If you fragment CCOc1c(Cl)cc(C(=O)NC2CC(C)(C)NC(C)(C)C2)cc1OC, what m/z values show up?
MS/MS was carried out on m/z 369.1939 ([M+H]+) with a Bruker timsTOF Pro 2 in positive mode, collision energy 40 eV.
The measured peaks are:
0-5% at m/z 81.071, 159.022, 230.059.
5-30% at m/z 123.117, 185.001.
30-100% at m/z 213.032.
